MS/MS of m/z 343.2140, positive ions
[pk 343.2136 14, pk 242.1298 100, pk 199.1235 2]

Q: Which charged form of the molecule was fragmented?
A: [M+H]+
Q: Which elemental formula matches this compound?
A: C19H26N4O2
Q: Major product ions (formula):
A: 242.1298 C14H16N3O+
Q: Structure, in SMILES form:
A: CC1CN(C(=O)NCc2nccn2CCCc2ccccc2)CCO1
Q: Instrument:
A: Bruker timsTOF Pro 2
Q: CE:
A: 20 eV
Q: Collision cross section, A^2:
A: 183.5
